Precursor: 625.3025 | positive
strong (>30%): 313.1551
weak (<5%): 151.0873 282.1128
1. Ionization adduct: [2M+H]+
2. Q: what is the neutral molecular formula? C18H20N2O3
3. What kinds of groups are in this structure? amide, methoxy, benzene ring
4. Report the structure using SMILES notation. CNC(=O)c1cccc(NC(=O)CCc2cccc(OC)c2)c1
5. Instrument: Bruker timsTOF Pro 2
6. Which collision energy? 20 eV
7. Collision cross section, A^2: 232.1
